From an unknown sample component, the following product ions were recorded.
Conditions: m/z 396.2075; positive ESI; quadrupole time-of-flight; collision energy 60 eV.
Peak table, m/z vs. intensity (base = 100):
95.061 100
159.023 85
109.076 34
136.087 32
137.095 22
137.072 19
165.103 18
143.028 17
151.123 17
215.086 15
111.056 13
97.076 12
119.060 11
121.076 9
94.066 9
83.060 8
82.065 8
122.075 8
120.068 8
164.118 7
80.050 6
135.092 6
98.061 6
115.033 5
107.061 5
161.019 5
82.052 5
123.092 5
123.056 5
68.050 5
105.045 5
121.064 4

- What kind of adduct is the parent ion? [M+H]+
- Which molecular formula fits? C18H29N5O3S
- Putative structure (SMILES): Cc1nn(CC(C)C)c(C)c1S(=O)(=O)NC1CCCOC1c1cnn(C)c1
- Compound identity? 3,5-dimethyl-N-[(2R,3S)-2-(1-methyl-1H-pyrazol-4-yl)oxan-3-yl]-1-(2-methylpropyl)-1H-pyrazole-4-sulfonamide
